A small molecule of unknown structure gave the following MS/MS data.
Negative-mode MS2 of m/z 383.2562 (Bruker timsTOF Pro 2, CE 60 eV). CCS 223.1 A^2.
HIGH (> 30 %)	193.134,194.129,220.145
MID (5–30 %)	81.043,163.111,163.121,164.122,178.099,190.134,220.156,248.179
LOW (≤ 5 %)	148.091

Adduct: [M-H]-
Formula: C21H32N6O
Groups: methoxy; piperidine; pyrimidine
Smiles: CCc1cc(N2CCC(Nc3cc(COC)nc(C(C)(C)C)n3)CC2)ncn1
